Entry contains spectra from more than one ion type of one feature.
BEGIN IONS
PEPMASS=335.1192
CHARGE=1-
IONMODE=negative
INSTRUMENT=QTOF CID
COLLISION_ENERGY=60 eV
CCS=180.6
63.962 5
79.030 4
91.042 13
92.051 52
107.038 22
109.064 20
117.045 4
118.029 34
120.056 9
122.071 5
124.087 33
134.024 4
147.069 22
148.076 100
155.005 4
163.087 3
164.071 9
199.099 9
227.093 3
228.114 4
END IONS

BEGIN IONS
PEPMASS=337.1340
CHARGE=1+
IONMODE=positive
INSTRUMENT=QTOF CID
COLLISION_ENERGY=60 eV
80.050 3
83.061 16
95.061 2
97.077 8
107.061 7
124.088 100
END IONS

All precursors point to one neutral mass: 336.1265 from 335.1192 as [M-H]-; 336.1267 from 337.1340 as [M+H]+.
formula: C15H20N4O3S
fragments: from the [M+H]+ precursor, 124.088 C6H10N3+, 107.061 C6H7N2+, 97.077 C5H9N2+, 80.050 C5H6N+
smiles: O=S(=O)(Nc1c(C)c(C)nn1C)c1ccc(NC(=O)CC)cc1
